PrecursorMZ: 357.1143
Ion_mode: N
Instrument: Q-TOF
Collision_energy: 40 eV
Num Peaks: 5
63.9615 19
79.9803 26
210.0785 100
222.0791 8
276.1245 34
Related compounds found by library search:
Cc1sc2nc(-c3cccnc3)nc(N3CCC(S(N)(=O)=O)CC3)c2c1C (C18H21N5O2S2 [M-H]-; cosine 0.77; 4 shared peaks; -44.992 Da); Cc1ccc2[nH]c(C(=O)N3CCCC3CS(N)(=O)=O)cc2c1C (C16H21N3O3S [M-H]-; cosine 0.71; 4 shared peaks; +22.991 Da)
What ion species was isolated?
[M-H]-
What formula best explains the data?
C16H18N6O2S
Give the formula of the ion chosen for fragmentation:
C16H17N6O2S-
Annotate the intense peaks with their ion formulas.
276.1245 C16H14N5-, 210.0785 C11H8N5-, 79.9803 H2NO2S-
Annotation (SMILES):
NS(=O)(=O)C1CCN(c2cc(-c3ccccc3)nc3ncnn23)CC1
